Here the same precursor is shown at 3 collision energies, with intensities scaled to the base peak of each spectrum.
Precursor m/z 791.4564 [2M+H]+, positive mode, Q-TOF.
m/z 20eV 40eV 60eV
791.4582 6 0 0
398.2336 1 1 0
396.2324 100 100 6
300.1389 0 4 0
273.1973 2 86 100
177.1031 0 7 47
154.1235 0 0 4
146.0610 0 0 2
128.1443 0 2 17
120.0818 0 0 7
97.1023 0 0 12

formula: C20H33N3O3S
smiles: c1cc(CS(=O)(=O)NC(C)C)ccc1CNC(=O)N(C)C1CCC(C)CC1
